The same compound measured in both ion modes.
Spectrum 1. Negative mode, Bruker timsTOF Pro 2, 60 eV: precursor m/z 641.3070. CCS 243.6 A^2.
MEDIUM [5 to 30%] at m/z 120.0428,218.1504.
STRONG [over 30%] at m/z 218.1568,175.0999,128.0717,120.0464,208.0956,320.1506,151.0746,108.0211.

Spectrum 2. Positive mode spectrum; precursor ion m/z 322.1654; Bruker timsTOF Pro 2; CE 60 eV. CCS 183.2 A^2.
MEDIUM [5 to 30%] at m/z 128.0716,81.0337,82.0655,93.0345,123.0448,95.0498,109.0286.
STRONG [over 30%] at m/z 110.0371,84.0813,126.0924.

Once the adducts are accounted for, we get 321.1571 from 641.3070 as [2M-H]-; 321.1581 from 322.1654 as [M+H]+.
1. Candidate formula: C17H23NO5
2. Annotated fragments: from the [2M-H]- precursor, 320.1506 C17H22NO5-; 218.1568 C14H20NO-; 151.0746 C9H11O2-; 128.0717 C6H10NO2-; 120.0464 C7H6NO-
3. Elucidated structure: CCCOc1ccc(OCC(=O)N2CCCC(C(=O)O)C2)cc1
